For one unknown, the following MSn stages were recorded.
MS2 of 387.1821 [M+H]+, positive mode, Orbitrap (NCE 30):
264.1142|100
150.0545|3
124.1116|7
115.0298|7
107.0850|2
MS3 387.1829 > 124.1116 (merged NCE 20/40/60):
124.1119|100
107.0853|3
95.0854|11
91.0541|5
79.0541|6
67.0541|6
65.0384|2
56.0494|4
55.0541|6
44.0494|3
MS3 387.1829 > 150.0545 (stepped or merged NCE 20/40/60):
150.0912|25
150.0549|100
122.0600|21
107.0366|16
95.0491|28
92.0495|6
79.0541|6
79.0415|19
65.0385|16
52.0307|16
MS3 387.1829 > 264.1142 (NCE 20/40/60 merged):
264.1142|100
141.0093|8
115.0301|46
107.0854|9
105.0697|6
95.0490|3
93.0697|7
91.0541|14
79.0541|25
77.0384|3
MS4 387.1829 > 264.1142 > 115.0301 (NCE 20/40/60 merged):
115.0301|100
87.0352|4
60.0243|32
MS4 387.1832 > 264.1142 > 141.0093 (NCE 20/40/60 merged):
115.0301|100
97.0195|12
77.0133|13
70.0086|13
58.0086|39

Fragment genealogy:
C20H24FN4O3+ -(C12H10FN3O3)-> C8H14N+
C20H24FN4O3+ -(C12H16FN3O)-> C8H8NO2+
C20H24FN4O3+ -(C7H9NO)-> C13H15FN3O2+ -(C9H11NO)-> C4H4FN2O+
Which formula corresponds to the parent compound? C20H23FN4O3
Please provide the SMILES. COc1cccc(NC(=O)N2CC3CCCC3(COc3ncc(F)cn3)C2)c1
